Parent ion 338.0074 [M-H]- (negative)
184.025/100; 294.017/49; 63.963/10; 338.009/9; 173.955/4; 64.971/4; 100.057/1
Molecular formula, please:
C12H12ClF2NO4S
How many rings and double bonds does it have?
6
SMILES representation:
c1(Cl)cc(C(=O)O)cc(S(=O)(=O)N(CC(F)F)C2CC2)c1
Proposed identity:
3-chloro-5-[cyclopropyl(2,2-difluoroethyl)sulfamoyl]benzoic acid
Instrument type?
Bruker timsTOF Pro 2
CE:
20/40/60 eV combined
Collision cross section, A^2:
170.0
